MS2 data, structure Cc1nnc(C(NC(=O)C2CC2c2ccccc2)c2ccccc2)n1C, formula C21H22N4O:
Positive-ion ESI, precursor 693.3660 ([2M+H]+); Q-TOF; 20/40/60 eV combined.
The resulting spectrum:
98.072;16 [C4H8N3+]|145.065;3 [C10H9O+]|186.104;20 [C11H12N3+]|203.130;22 [C11H15N4+]|242.128;3 [C14H16N3O+]|347.187;100 [C21H23N4O+]
